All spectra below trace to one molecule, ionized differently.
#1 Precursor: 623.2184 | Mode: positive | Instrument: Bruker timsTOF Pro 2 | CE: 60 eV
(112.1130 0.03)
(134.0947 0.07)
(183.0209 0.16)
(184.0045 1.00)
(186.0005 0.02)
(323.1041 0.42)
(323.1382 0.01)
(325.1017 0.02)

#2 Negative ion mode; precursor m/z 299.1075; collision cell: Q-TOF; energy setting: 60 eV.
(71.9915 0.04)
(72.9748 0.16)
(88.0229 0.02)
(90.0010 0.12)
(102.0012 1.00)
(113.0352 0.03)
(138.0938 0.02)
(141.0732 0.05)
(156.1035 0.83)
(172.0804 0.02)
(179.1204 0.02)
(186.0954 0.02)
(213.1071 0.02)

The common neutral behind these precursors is 300.1146 from 623.2184 as [2M+Na]+, 300.1148 from 299.1075 as [M-H]-.
1. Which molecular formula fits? C13H20N2O4S
2. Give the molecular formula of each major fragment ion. from the [M-H]- precursor, 156.1035 C8H14NO2-, 102.0012 C3H4NOS-, 90.0010 C2H4NOS-, 72.9748 C2HOS-, 71.9915 C2H2NS-
3. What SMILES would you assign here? CC1CCC(NC(=O)CN2CSCC2=O)(C(=O)O)CC1
